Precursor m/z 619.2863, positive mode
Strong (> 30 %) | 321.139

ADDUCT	[2M+Na]+
FORMULA	C15H20F2N2O2
INSTRUMENT	Bruker timsTOF Pro 2
COLLISION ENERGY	20 eV
CCS	241.7
